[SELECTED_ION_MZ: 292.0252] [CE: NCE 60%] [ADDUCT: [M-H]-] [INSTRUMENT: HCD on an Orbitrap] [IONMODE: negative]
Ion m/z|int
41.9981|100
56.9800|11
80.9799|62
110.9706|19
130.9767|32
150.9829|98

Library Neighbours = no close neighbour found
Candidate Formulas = C8H8F5NO5 (+0.7 ppm), C7H9F2N7S2 (-1.4 ppm), C11H10F3NO3S (-3.0 ppm), C7H16ClNO7S (-3.8 ppm); 28 CHNOPSFCl formulas within 5 ppm
Formula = C11H10F3NO3S
Smiles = O=C(NCC1(C(=O)O)CC1)c1cscc1C(F)(F)F
